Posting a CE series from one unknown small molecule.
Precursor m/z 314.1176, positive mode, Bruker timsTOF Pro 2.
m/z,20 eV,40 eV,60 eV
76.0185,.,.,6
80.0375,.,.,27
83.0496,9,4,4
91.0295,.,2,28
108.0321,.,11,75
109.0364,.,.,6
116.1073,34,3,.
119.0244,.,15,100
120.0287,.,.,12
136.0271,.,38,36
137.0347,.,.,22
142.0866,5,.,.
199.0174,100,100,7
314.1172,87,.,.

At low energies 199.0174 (C7H7N2O3S+) dominates the spectrum; 119.0244 (C6H3N2O+) does so at high energies.
{"adduct": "[M+H]+", "formula": "C13H19N3O4S", "smiles": "CN(CC1CCOC1)C(=O)Nc1ccc(S(C)(=O)=O)nc1"}
